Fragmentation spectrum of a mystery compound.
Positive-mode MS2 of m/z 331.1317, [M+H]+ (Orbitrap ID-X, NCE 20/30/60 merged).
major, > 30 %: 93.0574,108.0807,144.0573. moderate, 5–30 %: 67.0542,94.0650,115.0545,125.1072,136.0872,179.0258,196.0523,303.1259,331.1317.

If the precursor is [M+H]+, then M = 331.1317 - 1.0073 = 330.1244 Da.
Note: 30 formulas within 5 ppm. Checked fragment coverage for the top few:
C16H19N4O2P -0.4 ppm, 100%
C17H19ClN4O -1.0 ppm, 100%
C15H15FN6O2 +1.1 ppm, 100%
C17H19ClN4O or C16H19N4O2P? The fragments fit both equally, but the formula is C17H19ClN4O (-1.0 ppm, RDBE 10).
Interpreting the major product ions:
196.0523 C10H11ClNO+, loss of C7H9N3
179.0258 C10H8ClO+, loss of C7H12N4
108.0807 C7H10N+, loss of C10H10ClN3O
94.0650 C6H8N+, loss of C11H12ClN3O
93.0574 C6H7N+, loss of C11H13ClN3O
Annotated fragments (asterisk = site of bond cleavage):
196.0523 *NC(=O)C1CC1c1ccc(Cl)cc1
179.0258 *C(=O)C1CC1c1ccc(Cl)cc1
Candidate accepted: n1nn(C)c2c1CC(NC(=O)C1CC1c1ccc(Cl)cc1)CC2, C17H19ClN4O.
